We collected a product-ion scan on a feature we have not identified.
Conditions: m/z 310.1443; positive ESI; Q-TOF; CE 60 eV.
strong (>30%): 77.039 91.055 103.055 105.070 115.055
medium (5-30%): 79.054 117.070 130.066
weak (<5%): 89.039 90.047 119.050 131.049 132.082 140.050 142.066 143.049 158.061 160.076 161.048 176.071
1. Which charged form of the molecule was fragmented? [M+H]+
2. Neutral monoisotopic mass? 309.1365
3. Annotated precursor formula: C19H20NO3+
4. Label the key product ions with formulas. 115.055 C9H7+; 105.070 C8H9+; 103.055 C8H7+
5. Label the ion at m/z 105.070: C8H9+
6. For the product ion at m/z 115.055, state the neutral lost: C10H13NO3
7. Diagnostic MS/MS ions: 91.055 = benzyl/tropylium, 77.039 = phenyl
8. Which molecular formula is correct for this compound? C19H19NO3
9. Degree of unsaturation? 11
10. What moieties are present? carboxylic acid; amide; benzene ring
11. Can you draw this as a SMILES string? CC(C(=O)N1CCc2c(cccc2C(=O)O)C1)c1ccccc1
